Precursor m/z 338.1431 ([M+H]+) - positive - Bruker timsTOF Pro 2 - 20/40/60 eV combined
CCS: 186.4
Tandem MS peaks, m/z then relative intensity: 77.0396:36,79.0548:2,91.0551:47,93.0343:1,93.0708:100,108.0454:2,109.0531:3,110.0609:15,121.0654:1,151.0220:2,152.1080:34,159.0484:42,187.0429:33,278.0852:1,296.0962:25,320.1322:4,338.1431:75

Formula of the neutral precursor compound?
C17H23NO4S
Identified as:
6,6-dioxo-N-[4-(propan-2-yloxy)phenyl]-6lambda6-thiaspiro[2.5]octane-1-carboxamide
Structure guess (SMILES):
CC(C)Oc1ccc(NC(=O)C2CC23CCS(=O)(=O)CC3)cc1
